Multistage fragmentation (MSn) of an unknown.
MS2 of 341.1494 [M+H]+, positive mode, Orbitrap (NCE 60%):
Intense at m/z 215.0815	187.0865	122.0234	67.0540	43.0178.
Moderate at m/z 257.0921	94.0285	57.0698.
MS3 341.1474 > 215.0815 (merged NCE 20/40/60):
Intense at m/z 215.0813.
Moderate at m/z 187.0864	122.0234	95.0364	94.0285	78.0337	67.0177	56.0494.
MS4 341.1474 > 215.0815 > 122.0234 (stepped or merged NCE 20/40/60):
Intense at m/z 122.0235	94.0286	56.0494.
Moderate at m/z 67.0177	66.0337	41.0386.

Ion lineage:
C19H21N2O4+ -(C7H10O2)-> C12H11N2O2+ -(C6H7N)-> C6H4NO2+
Formula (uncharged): C19H20N2O4. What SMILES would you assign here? CC(=O)c1ccc(NC(=O)c2ccnc(OC3CCOCC3)c2)cc1.
